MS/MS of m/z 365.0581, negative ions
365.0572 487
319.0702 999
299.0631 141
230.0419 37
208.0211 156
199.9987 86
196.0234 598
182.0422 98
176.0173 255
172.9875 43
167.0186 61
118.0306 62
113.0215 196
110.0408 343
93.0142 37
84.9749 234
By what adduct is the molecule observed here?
[M-H]-
Q: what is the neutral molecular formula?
C17H13F3N2O2S
Peak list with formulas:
319.0702 C16H10F3N2O2-, 196.0234 C9H7FNOS-, 110.0408 C6H5FN-
The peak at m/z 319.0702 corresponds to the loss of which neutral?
CH2S
Enter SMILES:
c1ccc(NC(=O)C2CSCN2C(=O)c2ccc(F)c(F)c2)c(F)c1
MS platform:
Bruker timsTOF Pro 2
Collision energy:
20/40/60 eV combined
CCS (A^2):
177.5
